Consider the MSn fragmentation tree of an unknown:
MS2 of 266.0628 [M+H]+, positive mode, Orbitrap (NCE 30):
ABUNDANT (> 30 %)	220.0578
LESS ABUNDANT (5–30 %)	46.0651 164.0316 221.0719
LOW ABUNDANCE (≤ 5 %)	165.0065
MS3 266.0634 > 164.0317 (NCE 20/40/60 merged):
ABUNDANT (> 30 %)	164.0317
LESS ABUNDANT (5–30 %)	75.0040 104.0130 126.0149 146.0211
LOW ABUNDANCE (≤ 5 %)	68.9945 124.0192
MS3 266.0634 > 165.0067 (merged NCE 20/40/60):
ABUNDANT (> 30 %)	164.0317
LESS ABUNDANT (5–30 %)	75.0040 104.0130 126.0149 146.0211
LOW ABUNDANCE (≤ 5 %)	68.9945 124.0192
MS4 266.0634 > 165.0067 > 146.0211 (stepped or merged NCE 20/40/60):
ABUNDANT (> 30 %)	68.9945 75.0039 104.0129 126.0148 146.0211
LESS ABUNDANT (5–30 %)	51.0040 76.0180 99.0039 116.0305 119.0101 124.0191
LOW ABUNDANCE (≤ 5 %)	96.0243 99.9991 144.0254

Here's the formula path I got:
C10H11F3NO4+ -(C4H6O3)-> C6H5F3NO+
Formula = C10H10F3NO4
Smiles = CC(O)(Cn1cc(C(F)(F)F)ccc1=O)C(=O)O
